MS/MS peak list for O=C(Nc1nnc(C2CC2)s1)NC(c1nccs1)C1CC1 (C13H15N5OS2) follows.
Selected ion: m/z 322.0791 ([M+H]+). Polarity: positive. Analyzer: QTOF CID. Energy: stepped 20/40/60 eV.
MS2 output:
mz: 68.050 69.009 98.006 123.014 125.017 136.022 138.038 140.032 142.044 155.064 168.023 170.020
Abundance: 3 7 4 19 7 18 100 7 6 9 56 3
